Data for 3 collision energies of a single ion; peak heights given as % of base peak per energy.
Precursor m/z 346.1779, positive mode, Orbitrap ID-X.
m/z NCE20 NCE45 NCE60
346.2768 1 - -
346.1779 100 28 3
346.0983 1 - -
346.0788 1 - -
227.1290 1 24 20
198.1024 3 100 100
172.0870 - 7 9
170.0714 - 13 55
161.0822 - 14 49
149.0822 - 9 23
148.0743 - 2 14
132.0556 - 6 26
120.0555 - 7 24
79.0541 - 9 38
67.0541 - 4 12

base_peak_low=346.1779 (C19H20N7+); base_peak_high=198.1024 (C12H12N3+)
State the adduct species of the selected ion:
[M+H]+
Annotate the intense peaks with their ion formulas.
227.1290 C13H15N4+, 198.1024 C12H12N3+, 170.0714 C10H8N3+, 161.0822 C8H9N4+, 149.0822 C7H9N4+, 148.0743 C7H8N4+, 132.0556 C7H6N3+, 120.0555 C6H6N3+
Which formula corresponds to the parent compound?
C19H19N7
What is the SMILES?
Cn1c(N2CCC3CN(c4ccc(C#N)cn4)CC32)nc2cccnc21
